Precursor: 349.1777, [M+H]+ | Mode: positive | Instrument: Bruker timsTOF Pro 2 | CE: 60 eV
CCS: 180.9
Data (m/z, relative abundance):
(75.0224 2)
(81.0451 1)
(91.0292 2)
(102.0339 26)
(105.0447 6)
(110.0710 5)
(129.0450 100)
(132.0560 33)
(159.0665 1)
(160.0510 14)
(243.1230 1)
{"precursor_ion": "C19H21N6O+", "fragments": "132.0560 C7H6N3+, 129.0450 C8H5N2+, 105.0447 C6H5N2+", "formula": "C19H20N6O", "rdbe": "13", "smiles": "C1(N(C)c2cccnn2)CCN(C(=O)c2cnc3ccccc3n2)CC1"}
